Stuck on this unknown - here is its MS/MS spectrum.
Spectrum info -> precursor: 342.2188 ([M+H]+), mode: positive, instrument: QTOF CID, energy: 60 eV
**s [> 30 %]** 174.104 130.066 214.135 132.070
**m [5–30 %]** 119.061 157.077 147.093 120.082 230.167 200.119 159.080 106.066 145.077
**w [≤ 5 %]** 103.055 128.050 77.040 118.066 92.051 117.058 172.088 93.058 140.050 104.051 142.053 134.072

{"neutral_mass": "341.2103", "precursor_ion": "C20H28N3O2+", "diagnostic_ions": "77.040 = phenyl", "formula": "C20H27N3O2", "rdbe": "9", "groups": "amide, benzene ring, pyrazole", "smiles": "Cc1c(C(C)(C)C)nn(-c2ccccc2)c1NC(=O)C1CCOCC1"}
